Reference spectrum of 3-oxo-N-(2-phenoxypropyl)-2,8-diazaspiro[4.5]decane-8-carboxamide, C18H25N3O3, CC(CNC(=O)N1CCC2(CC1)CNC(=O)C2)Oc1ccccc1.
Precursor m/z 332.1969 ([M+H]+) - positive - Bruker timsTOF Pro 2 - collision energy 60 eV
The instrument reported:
strong (>30%): 77.0392 [C6H5+] 79.0550 [C6H7+] 80.0501 [C5H6N+] 81.0706 [C6H9+] 82.0659 [C5H8N+] 93.0705 [C7H9+] 94.0666 [C6H8N+] 95.0861 [C7H11+] 96.0815 [C6H10N+] 110.0609 [C6H8NO+] 110.0970 [C7H12N+] 113.0716 [C5H9N2O+] 139.0876 [C7H11N2O+] 155.1184 [C8H15N2O+]
medium (5-30%): 69.0341 [C4H5O+] 91.0547 [C7H7+] 95.0497 [C6H7O+] 96.0451 [C5H6NO+] 124.0403 [C6H6NO2+] 124.0764 [C7H10NO+]
CCS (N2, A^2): 188.9
